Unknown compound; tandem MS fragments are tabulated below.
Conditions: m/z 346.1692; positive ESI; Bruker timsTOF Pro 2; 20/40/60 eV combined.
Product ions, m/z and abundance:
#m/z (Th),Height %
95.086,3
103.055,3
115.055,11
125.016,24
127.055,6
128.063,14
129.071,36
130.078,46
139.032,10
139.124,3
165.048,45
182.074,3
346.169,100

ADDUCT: [M+H]+
FORMULA: C19H24ClN3O
NAME: 1-[(4-cyanocyclohexyl)methyl]-3-[(1r,3r)-3-(4-chlorophenyl)cyclobutyl]urea
SMILES: C1(NC(=O)NCC2CCC(C#N)CC2)CC(c2ccc(Cl)cc2)C1
